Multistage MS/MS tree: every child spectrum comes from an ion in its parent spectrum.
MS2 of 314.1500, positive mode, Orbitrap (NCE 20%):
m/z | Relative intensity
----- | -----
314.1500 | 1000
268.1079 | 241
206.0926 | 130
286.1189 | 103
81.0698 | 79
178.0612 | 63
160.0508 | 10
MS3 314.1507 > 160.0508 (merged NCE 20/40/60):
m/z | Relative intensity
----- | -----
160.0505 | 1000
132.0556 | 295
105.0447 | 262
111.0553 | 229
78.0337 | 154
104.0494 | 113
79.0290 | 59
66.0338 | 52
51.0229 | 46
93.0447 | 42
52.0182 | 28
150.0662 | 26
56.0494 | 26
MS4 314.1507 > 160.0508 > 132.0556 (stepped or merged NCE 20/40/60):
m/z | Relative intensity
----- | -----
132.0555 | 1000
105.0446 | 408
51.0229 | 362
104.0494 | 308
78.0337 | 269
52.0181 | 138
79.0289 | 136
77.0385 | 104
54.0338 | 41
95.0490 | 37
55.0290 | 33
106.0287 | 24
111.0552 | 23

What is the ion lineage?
C17H20N3O3+ -(C9H14O2)-> C8H6N3O+ -(CO)-> C7H6N3+
Question: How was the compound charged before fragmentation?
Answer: [M+H]+
Question: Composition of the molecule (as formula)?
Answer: C17H19N3O3
Question: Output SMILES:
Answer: CCOC(=O)c1cnn2ccc(NC(=O)C3CC=CCC3)cc12
